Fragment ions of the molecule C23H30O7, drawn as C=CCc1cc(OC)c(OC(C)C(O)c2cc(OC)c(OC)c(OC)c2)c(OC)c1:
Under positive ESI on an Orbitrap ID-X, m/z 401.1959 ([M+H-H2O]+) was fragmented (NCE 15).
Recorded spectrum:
193.086:100[C11H13O3+] 208.110:8[C12H16O3+] 223.097:8[C12H15O4+]
